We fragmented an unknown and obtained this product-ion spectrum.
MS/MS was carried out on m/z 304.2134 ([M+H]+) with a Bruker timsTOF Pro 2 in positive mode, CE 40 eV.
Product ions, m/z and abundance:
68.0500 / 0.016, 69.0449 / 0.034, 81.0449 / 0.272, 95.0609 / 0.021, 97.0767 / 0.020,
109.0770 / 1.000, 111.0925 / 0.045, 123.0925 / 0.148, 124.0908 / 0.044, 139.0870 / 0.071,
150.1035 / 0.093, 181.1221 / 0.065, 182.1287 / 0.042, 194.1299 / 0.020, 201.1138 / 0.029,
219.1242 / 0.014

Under [M+H]+, neutral M equals 304.2134 - 1.0073 = 303.2061 Da.
Within 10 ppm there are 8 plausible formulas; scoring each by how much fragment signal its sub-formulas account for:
C16H25N5O +0.7 ppm, 93%
C13H26FN5O2 -3.1 ppm, 87%
C14H30N3O2P -4.8 ppm, 87%
C16H25N5O accounts for the largest share of fragment intensity and is selected (+0.7 ppm, RDBE 7).
Main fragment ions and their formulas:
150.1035 C8H12N3+, loss of C8H14N2O
139.0870 C7H11N2O+, loss of C9H15N3
123.0925 C7H11N2+, loss of C9H15N3O
109.0770 C6H9N2+, loss of C10H17N3O
81.0449 C4H5N2+, loss of C12H21N3O
On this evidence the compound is 3-(3,5-dimethyl-1H-pyrazol-4-yl)-4-{[1-(propan-2-yl)-1H-pyrazol-5-yl]methyl}morpholine (C16H25N5O), SMILES Cc1n[nH]c(C)c1C1COCCN1Cc1ccnn1C(C)C.
